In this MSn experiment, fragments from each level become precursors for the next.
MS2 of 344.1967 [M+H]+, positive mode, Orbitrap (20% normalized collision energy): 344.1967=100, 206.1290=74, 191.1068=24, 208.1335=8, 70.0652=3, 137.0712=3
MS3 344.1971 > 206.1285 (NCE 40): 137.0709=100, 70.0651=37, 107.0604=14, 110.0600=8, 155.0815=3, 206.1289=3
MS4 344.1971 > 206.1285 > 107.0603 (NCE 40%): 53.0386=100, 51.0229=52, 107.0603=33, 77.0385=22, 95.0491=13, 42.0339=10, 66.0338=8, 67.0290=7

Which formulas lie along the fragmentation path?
C19H26N3O3+ -(C8H10O2)-> C11H16N3O+ -(C5H9NO)-> C6H7N2+
FORMULA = C19H25N3O3
SMILES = C1CCN(Cc2n[nH]c3c2COCC3)C1c1ccc(OC)cc1OC
